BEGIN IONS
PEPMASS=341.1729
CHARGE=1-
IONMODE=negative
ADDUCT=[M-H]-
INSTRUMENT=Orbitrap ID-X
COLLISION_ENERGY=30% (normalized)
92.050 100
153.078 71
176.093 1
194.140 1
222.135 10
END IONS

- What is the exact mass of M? 342.1804
- Formula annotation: C17H22N6O2
- Formula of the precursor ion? C17H21N6O2-
- Assigned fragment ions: 222.135 C10H16N5O-, 92.050 C6H6N-
- Structure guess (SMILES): CN(C)c1nc(N2CCOCC2)ncc1NC(=O)Nc1ccccc1
